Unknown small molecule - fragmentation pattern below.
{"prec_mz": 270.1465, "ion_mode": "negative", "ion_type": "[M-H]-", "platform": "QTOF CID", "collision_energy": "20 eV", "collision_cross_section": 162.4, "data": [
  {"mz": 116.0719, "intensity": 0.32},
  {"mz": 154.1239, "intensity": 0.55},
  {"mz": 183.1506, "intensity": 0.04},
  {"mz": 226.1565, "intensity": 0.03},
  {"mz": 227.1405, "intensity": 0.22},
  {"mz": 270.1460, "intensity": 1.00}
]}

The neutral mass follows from [M-H]- as 270.1465 + 1.0073 = 271.1538 Da.
Candidate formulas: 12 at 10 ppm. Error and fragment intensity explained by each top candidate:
C12H21N3O4 +2.1 ppm, 100%
C10H23F2N3OS +2.9 ppm, 70%
C10H18FN7O -7.0 ppm, 47%
C12H21F4NO -7.9 ppm, 47%
C11H24F2NO2P +9.2 ppm, 75%
Peak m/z 183.1506 is consistent with C10H19N2O-, a subformula of C12H21N3O4 but not of C11H24F2NO2P.
Of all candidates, C12H21N3O4 explains the product ions best (+2.1 ppm, RDBE 4).
Breaking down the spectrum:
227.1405 C11H19N2O3-, loss of isocyanic acid (CHNO)
226.1565 C11H20N3O2-, loss of carbon dioxide (CO2)
183.1506 C10H19N2O-, loss of C2HNO3
154.1239 C9H16NO-, loss of C3H4N2O3
116.0719 C5H10NO2-, loss of C7H10N2O2
Give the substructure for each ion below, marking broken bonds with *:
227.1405 *N1CCCC(C(=O)N(CC(=O)O)C(C)C)C1
226.1565 *CN(C(=O)C1CCCN(C(N)=O)C1)C(C)C
183.1506 *CN(C(=O)C1CCCN(*)C1)C(C)C
116.0719 *N(CC(=O)O)C(C)C
The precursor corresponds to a C12H21N3O4 species with structure CC(C)N(CC(=O)O)C(=O)C1CCCN(C(N)=O)C1.
